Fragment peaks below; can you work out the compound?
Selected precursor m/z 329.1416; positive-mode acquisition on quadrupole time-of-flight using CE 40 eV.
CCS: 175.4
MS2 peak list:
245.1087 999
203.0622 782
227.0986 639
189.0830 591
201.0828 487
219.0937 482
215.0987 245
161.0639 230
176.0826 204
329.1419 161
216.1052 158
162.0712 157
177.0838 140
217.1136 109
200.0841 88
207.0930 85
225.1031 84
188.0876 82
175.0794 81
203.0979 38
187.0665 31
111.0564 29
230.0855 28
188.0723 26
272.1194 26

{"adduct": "[M+H]+", "formula": "C17H17FN4O2", "rdbe": "11", "groups": "alcohol; aniline nitrogen; benzene ring; pyridine; pyrrolidine; aryl fluoride", "smiles": "Cc1cc(N2CC(O)CC2c2nnc(C)o2)c2cccc(F)c2n1"}
